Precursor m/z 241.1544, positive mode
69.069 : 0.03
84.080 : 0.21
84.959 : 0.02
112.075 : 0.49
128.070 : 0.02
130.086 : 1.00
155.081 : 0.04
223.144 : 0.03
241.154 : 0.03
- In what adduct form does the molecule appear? [M+H]+
- Anyone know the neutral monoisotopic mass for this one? 240.1474
- Molecular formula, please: C12H20N2O3
- 2D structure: O=C(O)C1CCCN(C(=O)NC2CCCC2)C1
- Compound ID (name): 1-(cyclopentylcarbamoyl)piperidine-3-carboxylic acid
- Which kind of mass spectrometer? Orbitrap ID-X
- CE: NCE 30
